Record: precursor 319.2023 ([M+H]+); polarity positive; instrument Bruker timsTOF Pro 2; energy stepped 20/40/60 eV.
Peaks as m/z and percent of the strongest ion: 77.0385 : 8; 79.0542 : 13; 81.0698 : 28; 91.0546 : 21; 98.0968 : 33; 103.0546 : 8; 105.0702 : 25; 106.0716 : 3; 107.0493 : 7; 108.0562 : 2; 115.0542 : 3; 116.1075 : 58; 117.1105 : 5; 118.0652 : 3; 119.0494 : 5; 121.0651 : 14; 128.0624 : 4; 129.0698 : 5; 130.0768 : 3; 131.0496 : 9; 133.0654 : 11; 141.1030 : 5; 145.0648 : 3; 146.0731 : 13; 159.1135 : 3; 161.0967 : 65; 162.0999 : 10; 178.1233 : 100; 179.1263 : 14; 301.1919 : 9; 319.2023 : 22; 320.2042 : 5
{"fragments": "178.1233 C11H16NO+; 161.0967 C11H13O+; 116.1075 C6H14NO+; 98.0968 C6H12N+; 81.0698 C6H9+", "formula": "C18H26N2O3", "rdbe": "7", "groups": "alcohol; methoxy; urea; benzene ring", "smiles": "COc1ccccc1C1(CNC(=O)NCC2CCCC2O)CC1"}
